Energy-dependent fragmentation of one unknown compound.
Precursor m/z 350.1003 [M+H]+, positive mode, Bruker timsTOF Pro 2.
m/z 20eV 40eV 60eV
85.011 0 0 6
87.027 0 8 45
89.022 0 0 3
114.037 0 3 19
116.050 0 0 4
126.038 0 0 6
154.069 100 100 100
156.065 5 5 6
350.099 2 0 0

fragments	154.069 C8H12NS+, 114.037 C5H8NS+
formula	C16H19N3O2S2
smiles	c1cc(C#N)cc(CS(=O)(=O)NC(C)(C)c2nc(C)c(C)s2)c1
name	1-(3-cyanophenyl)-N-[2-(4,5-dimethyl-1,3-thiazol-2-yl)propan-2-yl]methanesulfonamide
